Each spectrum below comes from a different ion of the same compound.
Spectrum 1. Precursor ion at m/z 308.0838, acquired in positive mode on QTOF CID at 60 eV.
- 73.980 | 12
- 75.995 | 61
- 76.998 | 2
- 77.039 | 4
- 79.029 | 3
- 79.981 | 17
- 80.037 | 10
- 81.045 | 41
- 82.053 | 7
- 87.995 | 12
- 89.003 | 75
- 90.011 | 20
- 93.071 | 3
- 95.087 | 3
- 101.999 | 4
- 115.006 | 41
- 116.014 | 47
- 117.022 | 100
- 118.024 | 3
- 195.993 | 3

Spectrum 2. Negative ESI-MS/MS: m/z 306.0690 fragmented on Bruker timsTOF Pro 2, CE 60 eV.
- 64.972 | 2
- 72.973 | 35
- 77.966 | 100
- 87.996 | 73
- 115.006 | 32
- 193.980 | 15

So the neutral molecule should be 307.0765 from 308.0838 as [M+H]+; 307.0763 from 306.0690 as [M-H]-.
formula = C11H18ClN3O3S
fragments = from the [M+H]+ precursor, 117.022 C4H6ClN2+; 115.006 C4H4ClN2+; 81.045 C4H5N2+; 80.037 C4H4N2+; 79.981 H2NO2S+
smiles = n1(C)ncc(Cl)c1S(=O)(=O)NCC1(O)CCCCC1
